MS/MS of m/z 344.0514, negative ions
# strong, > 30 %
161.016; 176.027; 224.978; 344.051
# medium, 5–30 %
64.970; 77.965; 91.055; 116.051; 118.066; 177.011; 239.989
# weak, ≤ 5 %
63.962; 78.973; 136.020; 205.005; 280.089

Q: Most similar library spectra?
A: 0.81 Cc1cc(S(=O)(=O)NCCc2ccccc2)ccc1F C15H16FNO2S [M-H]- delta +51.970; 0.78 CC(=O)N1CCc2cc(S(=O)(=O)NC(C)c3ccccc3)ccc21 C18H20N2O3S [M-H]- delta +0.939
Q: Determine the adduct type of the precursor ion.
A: [M-H]-
Q: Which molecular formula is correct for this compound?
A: C18H16ClNO2S
Q: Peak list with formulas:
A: 239.989 C10H7ClNO2S-, 224.978 C10H6ClO2S-, 161.016 C10H6Cl-, 118.066 C8H8N-, 91.055 C7H7-, 77.965 NO2S-, 64.970 HO2S-, 63.962 O2S-
Q: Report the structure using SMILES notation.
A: O=S(=O)(NCCc1ccccc1)c1ccc(Cl)c2ccccc12
Q: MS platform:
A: Orbitrap ID-X, MSn scans merged into one pseudo-MS2
Q: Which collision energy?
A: merged NCE 20/40/45/60
